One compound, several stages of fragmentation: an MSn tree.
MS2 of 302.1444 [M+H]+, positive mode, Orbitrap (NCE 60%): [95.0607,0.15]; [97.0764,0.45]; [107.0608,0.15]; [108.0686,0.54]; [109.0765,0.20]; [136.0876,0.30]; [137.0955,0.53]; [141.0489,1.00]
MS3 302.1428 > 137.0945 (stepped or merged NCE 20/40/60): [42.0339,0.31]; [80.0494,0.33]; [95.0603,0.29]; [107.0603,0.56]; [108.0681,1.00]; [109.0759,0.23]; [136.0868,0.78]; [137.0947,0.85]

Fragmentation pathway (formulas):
C15H20N5S+ -(C8H9N2S)-> C7H11N3+
- Give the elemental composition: C15H19N5S
- What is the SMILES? Cc1ccc(NC(=S)NN(C)c2nc(C)cnc2C)cc1
